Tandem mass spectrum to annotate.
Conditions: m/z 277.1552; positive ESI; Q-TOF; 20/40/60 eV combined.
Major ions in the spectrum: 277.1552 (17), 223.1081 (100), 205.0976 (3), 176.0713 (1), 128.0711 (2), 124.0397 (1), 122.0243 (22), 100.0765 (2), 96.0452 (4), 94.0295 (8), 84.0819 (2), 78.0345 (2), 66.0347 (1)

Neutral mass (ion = [M+H]+): 277.1552 - 1.0073 = 276.1479 Da.
Considering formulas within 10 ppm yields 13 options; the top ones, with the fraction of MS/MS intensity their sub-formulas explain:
C15H20N2O3 +1.9 ppm, 88%
C13H22F2N2S +2.7 ppm, 68%
C10H21ClN6O +5.0 ppm, 24%
C9H21N6O2P +5.7 ppm, 29%
Result: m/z 122.0243 explained (C6H4NO2+, C15H20N2O3); not explained (C13H22F2N2S).
Taking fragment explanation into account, C15H20N2O3 ranks highest (+1.9 ppm; RDBE 7).
Key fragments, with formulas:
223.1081 C11H15N2O3+, loss of C4H6
122.0243 C6H4NO2+, loss of C9H17NO
96.0452 C5H6NO+, loss of C10H15NO2
94.0295 C5H4NO+, loss of C10H17NO2
The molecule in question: [1-(2-cyclobutoxypyridine-4-carbonyl)pyrrolidin-3-yl]methanol (C15H20N2O3), SMILES O=C(c1ccnc(OC2CCC2)c1)N1CCC(CO)C1.
